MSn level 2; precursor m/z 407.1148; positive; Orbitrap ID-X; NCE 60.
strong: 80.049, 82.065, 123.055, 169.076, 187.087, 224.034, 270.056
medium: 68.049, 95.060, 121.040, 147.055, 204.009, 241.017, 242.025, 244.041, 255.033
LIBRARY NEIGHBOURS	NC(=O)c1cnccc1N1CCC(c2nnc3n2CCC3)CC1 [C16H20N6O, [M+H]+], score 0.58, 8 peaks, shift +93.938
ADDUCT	[M+H]+
NEUTRAL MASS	406.1075
CANDIDATE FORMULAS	C19H17F3N4OS (0.0 ppm), C16H24ClF4O3P (-3.1 ppm), C16H23F5O2S2 (+3.8 ppm), C20H18F3N2O2P (+4.2 ppm); 104 CHNOPSFCl formulas within 5 ppm
FORMULA	C19H17F3N4OS
SMILES	NC(=O)c1cnccc1N1CCC(c2nc3cc(C(F)(F)F)ccc3s2)CC1
